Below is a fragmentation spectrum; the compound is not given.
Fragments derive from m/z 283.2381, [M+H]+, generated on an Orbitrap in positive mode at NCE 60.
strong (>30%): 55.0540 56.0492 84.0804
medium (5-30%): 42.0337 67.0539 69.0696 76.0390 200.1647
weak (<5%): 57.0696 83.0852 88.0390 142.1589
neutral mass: 282.2307
formula: C16H30N2O2
rdbe: 3
smiles: CC1(C)CCC(C)(C)N(C(=O)COC2CCNCC2)C1
name: 2-(piperidin-4-yloxy)-1-(2,2,5,5-tetramethylpiperidin-1-yl)ethan-1-one
